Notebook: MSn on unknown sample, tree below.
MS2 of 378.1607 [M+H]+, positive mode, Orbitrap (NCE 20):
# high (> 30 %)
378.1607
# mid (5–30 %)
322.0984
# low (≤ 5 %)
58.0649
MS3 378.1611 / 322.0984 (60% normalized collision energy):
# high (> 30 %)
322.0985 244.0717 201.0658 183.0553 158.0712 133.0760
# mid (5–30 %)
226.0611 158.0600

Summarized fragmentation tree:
C22H21FN3O2+, minus C4H8 gives C18H13FN3O2+
formula	C22H20FN3O2
smiles	CC(C)Cn1c(-c2ccc(F)cc2)nc2c(c(=O)c3ccccc3n2C)c1=O
